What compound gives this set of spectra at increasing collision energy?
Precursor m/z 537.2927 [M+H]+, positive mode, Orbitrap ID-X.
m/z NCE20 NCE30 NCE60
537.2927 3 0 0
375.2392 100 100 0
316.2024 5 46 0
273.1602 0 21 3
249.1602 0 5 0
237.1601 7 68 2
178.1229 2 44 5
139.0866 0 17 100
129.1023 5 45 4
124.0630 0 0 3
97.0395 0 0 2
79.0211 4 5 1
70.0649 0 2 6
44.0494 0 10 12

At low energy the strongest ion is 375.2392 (C20H31N4O3+), but at high energy 139.0866 (C7H11N2O+) outgrows it.
Fragmentation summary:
375.2392 C20H31N4O3+, 316.2024 C18H26N3O2+, 273.1602 C16H21N2O2+, 237.1601 C13H21N2O2+, 178.1229 C11H16NO+, 139.0866 C7H11N2O+, 129.1023 C6H13N2O+, 44.0494 C2H6N+
What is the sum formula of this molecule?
C26H40N4O8
What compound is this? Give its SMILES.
Cc1cc(OCCCNCCC(N)=O)ccc1Cc1c(OC2OC(CO)C(O)C(O)C2O)n[nH]c1C(C)C
